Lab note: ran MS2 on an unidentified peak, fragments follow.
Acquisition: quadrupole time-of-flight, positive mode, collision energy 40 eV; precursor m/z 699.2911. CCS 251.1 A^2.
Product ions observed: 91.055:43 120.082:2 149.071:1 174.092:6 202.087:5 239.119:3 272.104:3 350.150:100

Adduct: [2M+H]+
Neutral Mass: 349.1426
Precursor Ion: C40H39N6O6+
Fragments: 350.150 C20H20N3O3+, 272.104 C14H14N3O3+, 202.087 C12H12NO2+, 174.092 C11H12NO+, 91.055 C7H7+
Diagnostic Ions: 91.055 = benzyl/tropylium
Formula: C20H19N3O3
Rdbe: 13
Groups: lactam, methoxy, benzene ring
Smiles: COc1cccc(-c2noc(C3CC(=O)N(Cc4ccccc4)C3)n2)c1
Name: 1-benzyl-4-[3-(3-methoxyphenyl)-1,2,4-oxadiazol-5-yl]pyrrolidin-2-one
